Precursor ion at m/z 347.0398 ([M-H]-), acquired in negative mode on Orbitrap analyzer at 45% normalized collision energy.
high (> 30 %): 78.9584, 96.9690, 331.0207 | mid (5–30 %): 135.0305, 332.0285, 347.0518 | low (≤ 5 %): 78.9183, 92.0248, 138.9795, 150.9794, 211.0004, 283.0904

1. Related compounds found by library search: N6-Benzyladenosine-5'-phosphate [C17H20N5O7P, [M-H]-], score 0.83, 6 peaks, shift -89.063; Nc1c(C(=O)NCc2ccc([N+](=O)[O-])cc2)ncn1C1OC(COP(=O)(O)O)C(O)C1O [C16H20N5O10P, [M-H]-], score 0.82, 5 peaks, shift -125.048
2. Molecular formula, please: C10H13N4O8P
3. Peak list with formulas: 332.0285 C10H11N3O8P-, 331.0207 C10H10N3O8P-, 150.9794 C3H4O5P-, 96.9690 H2O4P-, 78.9584 O3P-
4. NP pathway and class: Carbohydrates > Nucleosides > Purine nucleos(t)ides
5. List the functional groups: alcohol, phosphate, imidazole, pyrimidine
6. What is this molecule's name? IMP
7. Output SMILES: O=c1nc[nH]c2c1ncn2C1OC(COP(=O)(O)O)C(O)C1O
8. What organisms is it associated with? Homo sapiens, Caenorhabditis elegans, Escherichia coli
